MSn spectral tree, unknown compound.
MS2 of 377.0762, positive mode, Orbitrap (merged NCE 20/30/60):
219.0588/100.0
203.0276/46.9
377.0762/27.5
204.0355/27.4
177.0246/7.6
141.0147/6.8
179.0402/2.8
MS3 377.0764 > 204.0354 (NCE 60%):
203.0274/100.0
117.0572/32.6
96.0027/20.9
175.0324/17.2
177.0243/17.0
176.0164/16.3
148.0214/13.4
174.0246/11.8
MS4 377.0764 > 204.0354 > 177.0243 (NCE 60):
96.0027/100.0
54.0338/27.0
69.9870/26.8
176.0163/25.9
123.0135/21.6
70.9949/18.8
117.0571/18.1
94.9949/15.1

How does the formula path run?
C18H15F2N2O3S+ -(C8H7F2O2)-> C10H8N2OS+ -(CHN)-> C9H7NOS+
ADDUCT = [M+H]+
FORMULA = C18H14F2N2O3S
SMILES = COc1cccc2sc(N3CC(OC(=O)c4c(F)cccc4F)C3)nc12
